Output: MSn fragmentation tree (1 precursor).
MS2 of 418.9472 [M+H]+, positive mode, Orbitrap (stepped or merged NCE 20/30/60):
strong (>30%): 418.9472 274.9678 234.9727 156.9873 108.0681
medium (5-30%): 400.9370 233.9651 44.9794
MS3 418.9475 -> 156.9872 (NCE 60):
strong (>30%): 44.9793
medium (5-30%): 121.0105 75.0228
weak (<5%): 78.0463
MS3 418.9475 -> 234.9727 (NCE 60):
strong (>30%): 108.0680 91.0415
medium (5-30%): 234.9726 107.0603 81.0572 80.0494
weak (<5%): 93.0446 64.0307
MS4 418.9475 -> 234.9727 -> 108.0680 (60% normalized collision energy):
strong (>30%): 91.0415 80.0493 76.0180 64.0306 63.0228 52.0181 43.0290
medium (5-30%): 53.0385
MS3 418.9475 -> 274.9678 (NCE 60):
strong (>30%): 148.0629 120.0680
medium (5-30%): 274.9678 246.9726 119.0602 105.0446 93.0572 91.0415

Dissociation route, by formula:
C14H13ClIN2OS+ -(C7H7IN2O)-> C7H6ClS+
C14H13ClIN2OS+ -(C6H5ClS)-> C8H8IN2O+
What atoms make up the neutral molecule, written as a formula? C14H12ClIN2OS. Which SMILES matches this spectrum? c1cc(Cl)ccc1SCC(=O)Nc1ncc(I)cc1C.
